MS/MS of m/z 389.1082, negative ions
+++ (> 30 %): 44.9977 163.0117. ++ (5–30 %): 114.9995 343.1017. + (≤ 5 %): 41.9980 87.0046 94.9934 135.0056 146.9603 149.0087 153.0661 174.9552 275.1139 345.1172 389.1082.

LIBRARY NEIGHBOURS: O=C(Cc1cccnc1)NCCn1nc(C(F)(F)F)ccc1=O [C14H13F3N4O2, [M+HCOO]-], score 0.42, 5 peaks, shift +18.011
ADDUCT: [M+HCOO]-
CANDIDATE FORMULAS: C14H15F3N4O3 (+1.1 ppm), C16H21FO5S (+1.8 ppm), C15H20O9 (-2.1 ppm), C19H18ClFN2O (+2.4 ppm), C9H19ClF2N8S (-2.9 ppm); 42 CHNOPSFCl formulas within 5 ppm
FORMULA: C14H15F3N4O3
FRAGMENTS: 345.1172 C14H16F3N4O3-; 343.1017 C14H14F3N4O3-
SMILES: c1(C)onc(C)c1CC(=O)NCCn1nc(C(F)(F)F)ccc1=O
INSTRUMENT: Orbitrap ID-X
COLLISION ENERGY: NCE 15/20/60 merged
